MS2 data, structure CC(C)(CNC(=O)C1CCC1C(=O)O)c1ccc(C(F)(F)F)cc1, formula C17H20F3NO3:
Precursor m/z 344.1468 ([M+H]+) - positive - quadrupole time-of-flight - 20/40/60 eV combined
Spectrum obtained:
abundant: 159.042, 326.137. less abundant: 98.060, 109.045, 126.055, 173.058, 298.142, 306.130. low abundance: 99.044, 127.039, 133.045, 153.051, 158.097, 201.089, 218.115, 344.147.
